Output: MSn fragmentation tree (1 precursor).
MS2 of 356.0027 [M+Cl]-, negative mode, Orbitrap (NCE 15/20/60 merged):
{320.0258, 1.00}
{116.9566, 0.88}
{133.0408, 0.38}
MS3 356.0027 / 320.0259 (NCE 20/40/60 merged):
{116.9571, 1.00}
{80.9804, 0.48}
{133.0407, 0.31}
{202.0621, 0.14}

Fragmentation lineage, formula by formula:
C14H12Cl2N3O2S-, minus ClH gives C14H11ClN3O2S-
Empirical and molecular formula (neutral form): C14H12ClN3O2S. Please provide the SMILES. O=C(NCCn1cc(-c2ccoc2)cn1)c1ccc(Cl)s1.
